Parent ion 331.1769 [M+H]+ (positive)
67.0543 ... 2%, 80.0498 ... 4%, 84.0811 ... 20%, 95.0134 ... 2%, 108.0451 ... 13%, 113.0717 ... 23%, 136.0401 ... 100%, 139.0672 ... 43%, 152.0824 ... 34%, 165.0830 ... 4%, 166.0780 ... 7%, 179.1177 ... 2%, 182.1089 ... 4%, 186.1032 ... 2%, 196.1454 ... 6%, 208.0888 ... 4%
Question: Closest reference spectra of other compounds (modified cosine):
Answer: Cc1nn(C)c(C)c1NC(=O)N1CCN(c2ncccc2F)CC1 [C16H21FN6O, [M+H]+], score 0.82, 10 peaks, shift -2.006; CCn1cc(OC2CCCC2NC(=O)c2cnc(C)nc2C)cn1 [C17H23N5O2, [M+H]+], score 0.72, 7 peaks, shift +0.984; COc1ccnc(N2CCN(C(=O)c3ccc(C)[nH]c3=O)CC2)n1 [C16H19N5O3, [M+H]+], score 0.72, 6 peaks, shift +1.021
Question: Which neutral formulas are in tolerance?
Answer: C17H22N4O3 (+1.3 ppm), C12H23ClN8O (+3.9 ppm), C12H28FN2O5P (-7.2 ppm); 39 CHNOPSFCl formulas within 10 ppm
Question: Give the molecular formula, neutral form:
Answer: C17H22N4O3
Question: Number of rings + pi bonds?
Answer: 9
Question: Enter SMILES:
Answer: C1CCC(NC(=O)c2ccc(O)nc2C)C1Oc1cnn(CC)c1
Question: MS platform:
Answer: Bruker timsTOF Pro 2
Question: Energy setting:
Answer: 40 eV
Question: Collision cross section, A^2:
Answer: 181.2
